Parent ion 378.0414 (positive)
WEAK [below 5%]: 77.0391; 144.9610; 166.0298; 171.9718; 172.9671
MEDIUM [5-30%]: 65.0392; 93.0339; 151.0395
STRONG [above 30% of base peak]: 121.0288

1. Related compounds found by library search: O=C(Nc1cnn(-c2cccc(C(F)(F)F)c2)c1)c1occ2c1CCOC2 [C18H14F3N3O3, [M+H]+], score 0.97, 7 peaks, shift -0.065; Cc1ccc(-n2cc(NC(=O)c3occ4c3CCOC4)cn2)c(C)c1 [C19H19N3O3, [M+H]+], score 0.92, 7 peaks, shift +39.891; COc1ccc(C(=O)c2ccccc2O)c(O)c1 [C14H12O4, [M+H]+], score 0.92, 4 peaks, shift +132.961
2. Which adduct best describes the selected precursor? [M+H]+
3. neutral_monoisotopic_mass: 377.0334
4. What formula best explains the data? C17H13Cl2N3O3
5. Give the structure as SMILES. O=C(Nc1cnn(-c2ccc(Cl)cc2Cl)c1)c1occ2c1CCOC2
6. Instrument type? Bruker timsTOF Pro 2
7. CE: 60 eV
8. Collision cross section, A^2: 193.0
